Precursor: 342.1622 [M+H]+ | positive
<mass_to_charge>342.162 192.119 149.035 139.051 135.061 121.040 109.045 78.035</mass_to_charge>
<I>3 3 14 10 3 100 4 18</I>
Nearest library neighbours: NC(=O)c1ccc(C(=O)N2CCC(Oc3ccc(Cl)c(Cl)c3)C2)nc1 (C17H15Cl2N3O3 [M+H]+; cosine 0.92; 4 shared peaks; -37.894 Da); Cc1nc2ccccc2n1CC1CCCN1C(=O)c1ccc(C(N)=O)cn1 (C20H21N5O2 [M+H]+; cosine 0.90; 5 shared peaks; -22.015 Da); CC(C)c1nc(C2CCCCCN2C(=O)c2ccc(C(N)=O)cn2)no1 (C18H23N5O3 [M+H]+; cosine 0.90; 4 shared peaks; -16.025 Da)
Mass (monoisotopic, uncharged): 341.1540
Formulas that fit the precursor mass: C14H23F4N3S (+0.1 ppm), C10H23N5O8 (+0.8 ppm), C10H22F2N7O2P (+2.5 ppm), C19H20FN3O2 (+2.8 ppm), C15H26ClF2NO3 (-5.9 ppm); 44 CHNOPSFCl formulas within 10 ppm
Proposed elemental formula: C19H20FN3O2
Give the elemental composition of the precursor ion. C19H21FN3O2+
Does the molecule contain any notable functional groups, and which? amide, benzene ring, pyridine, piperidine, aryl fluoride
SMILES: NC(=O)c1ccc(C(=O)N2CCC(Cc3cccc(F)c3)CC2)nc1
Instrument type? Bruker timsTOF Pro 2
Collision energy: 40 eV
CCS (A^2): 190.5
